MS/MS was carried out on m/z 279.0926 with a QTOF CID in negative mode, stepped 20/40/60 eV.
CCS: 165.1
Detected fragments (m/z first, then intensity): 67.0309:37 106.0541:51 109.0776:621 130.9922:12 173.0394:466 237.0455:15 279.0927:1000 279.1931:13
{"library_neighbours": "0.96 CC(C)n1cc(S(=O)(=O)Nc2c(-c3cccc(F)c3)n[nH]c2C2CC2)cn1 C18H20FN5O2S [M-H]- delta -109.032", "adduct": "[M-H]-", "candidate_formulas": "C12H16N4O2S (+1.7 ppm), C9H17FN4O3S (-2.4 ppm), C11H21ClN2O2S (-4.8 ppm); 28 CHNOPSFCl formulas within 10 ppm", "formula": "C12H16N4O2S", "fragments": "173.0394 C6H9N2O2S-, 109.0776 C6H9N2-, 106.0541 C6H6N2-, 67.0309 C3H3N2-", "rdbe": "7", "name": "N-(4-methylpyridin-3-yl)-1-(propan-2-yl)-1H-pyrazole-4-sulfonamide", "smiles": "Cc1ccncc1NS(=O)(=O)c1cnn(C(C)C)c1"}
